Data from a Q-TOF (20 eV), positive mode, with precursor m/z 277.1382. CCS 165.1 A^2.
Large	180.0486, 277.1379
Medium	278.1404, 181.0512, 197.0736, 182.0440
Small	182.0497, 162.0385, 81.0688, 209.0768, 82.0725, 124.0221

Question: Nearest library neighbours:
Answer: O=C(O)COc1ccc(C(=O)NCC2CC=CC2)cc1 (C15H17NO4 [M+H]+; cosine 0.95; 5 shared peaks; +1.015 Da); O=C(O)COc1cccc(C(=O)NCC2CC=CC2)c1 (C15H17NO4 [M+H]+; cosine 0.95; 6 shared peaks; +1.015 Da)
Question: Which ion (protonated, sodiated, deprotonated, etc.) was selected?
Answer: [M+H-H2O]+
Question: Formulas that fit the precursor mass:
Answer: C12H21ClF2N4 (-2.7 ppm), C15H19F5 (+2.7 ppm), C15H22N2O2S (+4.4 ppm); 26 CHNOPSFCl formulas within 10 ppm
Question: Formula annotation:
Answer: C15H22N2O2S
Question: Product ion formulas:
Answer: 197.0736 C9H13N2OS+; 180.0486 C9H10NOS+
Question: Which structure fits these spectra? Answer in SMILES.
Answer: O=C(NCC(O)C1CCC1)c1scnc1C1CCCC1
Question: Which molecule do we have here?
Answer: N-(2-cyclobutyl-2-hydroxyethyl)-4-cyclopentyl-1,3-thiazole-5-carboxamide
